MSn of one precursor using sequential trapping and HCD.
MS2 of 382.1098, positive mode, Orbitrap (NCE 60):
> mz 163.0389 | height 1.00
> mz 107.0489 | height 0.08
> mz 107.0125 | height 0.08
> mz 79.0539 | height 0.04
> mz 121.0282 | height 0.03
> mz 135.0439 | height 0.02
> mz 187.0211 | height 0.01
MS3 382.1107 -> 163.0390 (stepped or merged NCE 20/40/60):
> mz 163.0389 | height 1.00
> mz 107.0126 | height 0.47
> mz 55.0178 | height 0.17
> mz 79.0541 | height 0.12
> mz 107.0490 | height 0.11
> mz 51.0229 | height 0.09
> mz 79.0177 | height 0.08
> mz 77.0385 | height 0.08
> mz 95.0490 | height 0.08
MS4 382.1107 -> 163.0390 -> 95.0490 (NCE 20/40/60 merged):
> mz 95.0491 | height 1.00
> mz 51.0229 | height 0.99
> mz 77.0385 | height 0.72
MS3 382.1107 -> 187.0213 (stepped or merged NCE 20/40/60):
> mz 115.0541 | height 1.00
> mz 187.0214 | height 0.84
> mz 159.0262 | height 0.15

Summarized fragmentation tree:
C21H20NO4S+ -(C12H13NOS)-> C9H7O3+ -(C3O2)-> C6H7O+
C21H20NO4S+ -(C10H13NO3)-> C11H7OS+
Adduct	[M+H]+
Formula	C21H19NO4S
Smiles	O=C(NCC(O)c1ccc(-c2cccs2)cc1)c1cccc2c1OCCO2
